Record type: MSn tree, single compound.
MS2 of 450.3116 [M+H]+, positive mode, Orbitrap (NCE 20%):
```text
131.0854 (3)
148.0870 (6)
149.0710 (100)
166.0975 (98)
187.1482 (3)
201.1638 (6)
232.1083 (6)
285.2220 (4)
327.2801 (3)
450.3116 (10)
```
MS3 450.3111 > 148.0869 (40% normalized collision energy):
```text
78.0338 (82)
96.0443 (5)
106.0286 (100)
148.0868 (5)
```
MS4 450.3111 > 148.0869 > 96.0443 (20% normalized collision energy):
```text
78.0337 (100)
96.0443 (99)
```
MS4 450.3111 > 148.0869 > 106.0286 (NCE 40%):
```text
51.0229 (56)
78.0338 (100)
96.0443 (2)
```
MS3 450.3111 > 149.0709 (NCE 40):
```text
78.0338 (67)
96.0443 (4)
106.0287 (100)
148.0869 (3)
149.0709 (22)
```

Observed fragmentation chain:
C28H40N3O2+ -(C20H30O2)-> C8H10N3+
C28H40N3O2+ -(C20H31NO)-> C8H9N2O+
FORMULA: C28H39N3O2
SMILES: CCC=CCC=CCC=CCC=CCC=CCCCC(=O)NCCNC(=O)c1cccnc1
NAME: Nicodicosapent
